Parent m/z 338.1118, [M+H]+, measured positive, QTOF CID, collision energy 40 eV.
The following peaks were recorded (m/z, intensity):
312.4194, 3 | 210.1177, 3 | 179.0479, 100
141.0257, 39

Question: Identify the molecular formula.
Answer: C16H14F3N3O2
Question: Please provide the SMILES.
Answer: O=C(NCC1Cc2ccccc21)Nc1cc(C(F)(F)F)c[nH]c1=O
Question: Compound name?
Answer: 3-({bicyclo[4.2.0]octa-1,3,5-trien-7-yl}methyl)-1-[2-oxo-5-(trifluoromethyl)-1,2-dihydropyridin-3-yl]urea
